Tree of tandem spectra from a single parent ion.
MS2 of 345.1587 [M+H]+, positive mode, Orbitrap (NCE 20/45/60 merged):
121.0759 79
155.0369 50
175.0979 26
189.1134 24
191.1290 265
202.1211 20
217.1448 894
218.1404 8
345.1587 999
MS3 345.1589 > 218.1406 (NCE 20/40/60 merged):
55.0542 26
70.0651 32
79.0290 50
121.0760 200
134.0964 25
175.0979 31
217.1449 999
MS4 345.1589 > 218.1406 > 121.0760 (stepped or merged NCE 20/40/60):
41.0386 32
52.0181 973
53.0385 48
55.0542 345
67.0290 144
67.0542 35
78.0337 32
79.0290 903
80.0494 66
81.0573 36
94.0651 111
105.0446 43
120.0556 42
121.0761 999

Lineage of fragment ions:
C17H22ClN6+ -(C6H6ClN)-> C11H16N5+ -(C4H7N3)-> C7H9N2+
FORMULA: C17H21ClN6
SMILES: Clc1cnccc1N1CCN(c2cc(N3CCCC3)ncn2)CC1
NAME: 4-[4-(3-CHLOROPYRIDIN-4-YL)PIPERAZIN-1-YL]-6-(PYRROLIDIN-1-YL)PYRIMIDINE
